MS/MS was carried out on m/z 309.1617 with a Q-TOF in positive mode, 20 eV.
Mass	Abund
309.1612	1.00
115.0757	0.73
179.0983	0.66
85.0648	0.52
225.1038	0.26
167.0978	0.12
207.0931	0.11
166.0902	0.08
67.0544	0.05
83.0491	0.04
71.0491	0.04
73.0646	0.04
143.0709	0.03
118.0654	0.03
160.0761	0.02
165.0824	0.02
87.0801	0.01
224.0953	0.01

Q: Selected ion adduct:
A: [M+H]+
Q: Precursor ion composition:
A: C16H22FN2O3+
Q: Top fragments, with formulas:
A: 179.0983 C10H12FN2+, 115.0757 C6H11O2+, 85.0648 C5H9O+
Q: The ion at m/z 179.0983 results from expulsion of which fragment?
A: C6H10O3
Q: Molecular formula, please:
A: C16H21FN2O3
Q: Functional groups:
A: amide; aniline nitrogen; benzene ring; aryl fluoride
Q: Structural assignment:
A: O1CCCC1COCC(=O)N1CCN(C)c2cc(F)ccc21
